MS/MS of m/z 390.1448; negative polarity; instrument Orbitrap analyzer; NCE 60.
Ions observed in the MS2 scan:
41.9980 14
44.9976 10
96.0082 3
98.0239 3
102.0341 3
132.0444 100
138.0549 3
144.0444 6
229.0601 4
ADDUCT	[M-H]-
FORMULA	C22H21N3O4
SMILES	COC(=O)C(Cc1c[nH]c2ccccc12)NC(=O)CN1Cc2ccccc2C1=O
